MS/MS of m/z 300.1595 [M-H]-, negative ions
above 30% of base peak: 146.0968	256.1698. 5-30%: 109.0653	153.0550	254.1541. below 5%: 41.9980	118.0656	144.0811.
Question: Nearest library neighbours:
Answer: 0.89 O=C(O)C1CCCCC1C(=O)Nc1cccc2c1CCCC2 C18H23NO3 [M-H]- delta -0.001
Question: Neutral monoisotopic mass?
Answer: 301.1678
Question: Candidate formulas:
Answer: C13H23F4NO2 (+0.9 ppm), C8H21F2N7O3 (-2.1 ppm), C18H23NO3 (-3.4 ppm); 10 CHNOPSFCl formulas within 5 ppm
Question: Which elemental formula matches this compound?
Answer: C18H23NO3
Question: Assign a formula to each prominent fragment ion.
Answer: 256.1698 C17H22NO-; 254.1541 C17H20NO-; 153.0550 C8H9O3-; 146.0968 C10H12N-; 109.0653 C7H9O-
Question: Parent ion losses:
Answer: CO2 (carbon dioxide) to 256.1698; CH2O2 (formic acid (or H2O + CO)) to 254.1541
Question: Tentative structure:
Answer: O=C(O)C1CCCCC1C(=O)Nc1ccc2c(c1)CCCC2
Question: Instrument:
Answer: Orbitrap ID-X
Question: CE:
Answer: NCE 60%
